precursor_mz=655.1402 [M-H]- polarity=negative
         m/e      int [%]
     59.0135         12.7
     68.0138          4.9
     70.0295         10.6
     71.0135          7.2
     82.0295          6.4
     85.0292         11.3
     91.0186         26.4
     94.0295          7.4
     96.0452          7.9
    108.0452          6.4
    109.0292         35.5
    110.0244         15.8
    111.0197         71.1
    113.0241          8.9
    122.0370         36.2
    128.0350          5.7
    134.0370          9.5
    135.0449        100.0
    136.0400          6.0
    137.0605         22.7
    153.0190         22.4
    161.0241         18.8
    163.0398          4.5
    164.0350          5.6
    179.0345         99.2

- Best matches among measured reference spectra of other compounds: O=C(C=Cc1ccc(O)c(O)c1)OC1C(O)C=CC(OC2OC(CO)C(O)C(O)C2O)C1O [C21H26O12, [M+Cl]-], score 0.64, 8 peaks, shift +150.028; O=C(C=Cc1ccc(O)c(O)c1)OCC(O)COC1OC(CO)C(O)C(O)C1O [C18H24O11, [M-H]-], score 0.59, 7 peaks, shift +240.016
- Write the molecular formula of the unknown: C30H28N2O15
- Major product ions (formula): 179.0345 C9H7O4-, 135.0449 C8H7O2-, 122.0370 C7H6O2-, 111.0197 C4H3N2O2-, 109.0292 C6H5O2-
- Notable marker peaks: 59.0135 = acetate or sugar cross-ring ion
- Sum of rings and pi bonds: 18
- Output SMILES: C=C(Oc1cc(C(=O)OCC2OC(n3ccc(=O)[nH]c3=O)C(OC(C)=O)C2OC(=O)c2c(C)cc(O)cc2OC)ccc1O)C(=O)O
- Instrument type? Orbitrap ID-X
- Energy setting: NCE 60%
